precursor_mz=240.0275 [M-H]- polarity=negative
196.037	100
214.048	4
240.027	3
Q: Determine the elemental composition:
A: C11H6F3NO2
Q: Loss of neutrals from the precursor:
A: CO2 (carbon dioxide) to 196.037
Q: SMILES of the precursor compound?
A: c1nc2ccccc2c(C(F)(F)F)c1C(=O)O
Q: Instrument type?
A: Orbitrap ID-X
Q: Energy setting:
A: NCE 20%
